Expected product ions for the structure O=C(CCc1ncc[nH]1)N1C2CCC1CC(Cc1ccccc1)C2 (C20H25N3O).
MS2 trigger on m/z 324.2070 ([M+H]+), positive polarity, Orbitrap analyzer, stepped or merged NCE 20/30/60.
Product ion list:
324.2068 827 C20H26N3O+
202.1590 999 C14H20N+
143.0855 53 C11H11+
129.0698 44 C10H9+
123.0552 707 C6H7N2O+
117.0698 73 C9H9+
95.0603 134 C5H7N2+
91.0541 150 C7H7+
81.0697 76 C6H9+
81.0446 572 C4H5N2+
